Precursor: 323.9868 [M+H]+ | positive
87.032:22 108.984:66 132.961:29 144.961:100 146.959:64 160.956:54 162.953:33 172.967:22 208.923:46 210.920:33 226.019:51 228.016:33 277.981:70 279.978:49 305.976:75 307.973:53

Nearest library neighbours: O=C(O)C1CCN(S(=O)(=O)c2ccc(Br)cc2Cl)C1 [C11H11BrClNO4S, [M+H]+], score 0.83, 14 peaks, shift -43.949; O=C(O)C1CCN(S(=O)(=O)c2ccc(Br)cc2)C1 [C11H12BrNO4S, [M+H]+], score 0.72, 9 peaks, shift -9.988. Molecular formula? C11H11Cl2NO4S. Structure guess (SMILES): c1(S(=O)(=O)N2CCC(C(=O)O)C2)c(Cl)cccc1Cl. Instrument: Bruker timsTOF Pro 2. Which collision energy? 20/40/60 eV combined. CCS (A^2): 157.9.
